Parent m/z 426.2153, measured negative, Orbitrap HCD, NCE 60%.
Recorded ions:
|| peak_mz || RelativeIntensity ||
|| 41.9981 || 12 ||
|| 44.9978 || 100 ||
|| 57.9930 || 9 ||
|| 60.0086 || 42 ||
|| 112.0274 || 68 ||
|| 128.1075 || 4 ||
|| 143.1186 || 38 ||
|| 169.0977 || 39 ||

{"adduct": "[M+Cl]-", "formula": "C21H33N3O4", "diagnostic_ions": "41.9981 = cyanate", "rdbe": "7", "smiles": "CNC(=O)C(NC(=O)C(CCCc1ccccc1)C(C)N(O)C=O)C(C)(C)C"}
